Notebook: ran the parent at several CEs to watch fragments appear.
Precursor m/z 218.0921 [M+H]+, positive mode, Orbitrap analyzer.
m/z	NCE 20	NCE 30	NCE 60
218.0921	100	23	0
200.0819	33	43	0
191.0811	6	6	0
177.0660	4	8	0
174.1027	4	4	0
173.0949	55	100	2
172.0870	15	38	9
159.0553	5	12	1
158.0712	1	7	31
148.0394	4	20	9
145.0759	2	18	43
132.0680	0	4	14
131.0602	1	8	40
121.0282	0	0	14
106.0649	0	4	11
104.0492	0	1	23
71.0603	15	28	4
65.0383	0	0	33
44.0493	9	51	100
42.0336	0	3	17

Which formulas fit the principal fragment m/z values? 200.0819 C11H10N3O+, 173.0949 C10H11N3+, 172.0870 C10H10N3+, 158.0712 C9H8N3+, 121.0282 C7H5O2+, 104.0492 C7H6N+
Molecular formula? C11H11N3O2
Connectivity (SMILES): Cn1cc(Nc2cccc(C(=O)O)c2)cn1
